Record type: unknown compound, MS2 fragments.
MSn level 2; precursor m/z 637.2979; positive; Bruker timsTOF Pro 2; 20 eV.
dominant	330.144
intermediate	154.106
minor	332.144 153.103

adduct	[2M+Na]+
formula	C15H21N3O4
name	1-[4-(3-cyclopropyl-1,2,4-oxadiazol-5-yl)butanoyl]-3-methylpyrrolidine-3-carboxylic acid
smiles	CC1(C(=O)O)CCN(C(=O)CCCc2nc(C3CC3)no2)C1
